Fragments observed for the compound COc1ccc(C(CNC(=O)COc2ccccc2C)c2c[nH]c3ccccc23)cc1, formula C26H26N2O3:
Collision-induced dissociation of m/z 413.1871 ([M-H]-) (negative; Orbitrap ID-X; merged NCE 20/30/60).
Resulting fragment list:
s over 30%: 106.065 [C7H8N-]	107.049 [C7H7O-]	164.070 [C9H10NO2-]	220.076 [C15H10NO-]	413.185 [C26H25N2O3-]
